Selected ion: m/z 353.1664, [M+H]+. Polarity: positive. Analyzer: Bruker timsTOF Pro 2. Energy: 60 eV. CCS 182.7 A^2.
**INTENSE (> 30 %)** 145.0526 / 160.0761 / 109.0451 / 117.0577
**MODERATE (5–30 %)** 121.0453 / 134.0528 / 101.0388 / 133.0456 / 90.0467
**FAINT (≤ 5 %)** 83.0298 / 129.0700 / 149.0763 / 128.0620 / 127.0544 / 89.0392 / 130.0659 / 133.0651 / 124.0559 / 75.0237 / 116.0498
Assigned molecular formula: C21H21FN2O2. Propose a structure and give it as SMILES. O(C)c1ccc2[nH]cc(CC(=O)NCC3(c4cccc(F)c4)CC3)c2c1. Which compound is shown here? N-{[1-(3-fluorophenyl)cyclopropyl]methyl}-2-(5-methoxy-1H-indol-3-yl)acetamide.
